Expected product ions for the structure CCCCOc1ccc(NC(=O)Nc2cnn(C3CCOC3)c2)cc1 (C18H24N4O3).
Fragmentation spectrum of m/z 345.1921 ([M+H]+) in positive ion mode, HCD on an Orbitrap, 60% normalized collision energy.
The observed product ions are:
{"mz": [43.054, 57.044, 71.049, 84.055, 110.035, 110.060, 166.123, 180.077],
 "intensity": [20, 30, 100, 72, 79, 72, 30, 25],
 "ion": ["C3H7+", "", "C4H7O+", "C3H6N3+", "C4H4N3O+", "C6H8NO+", "C10H16NO+", "C8H10N3O2+"]}
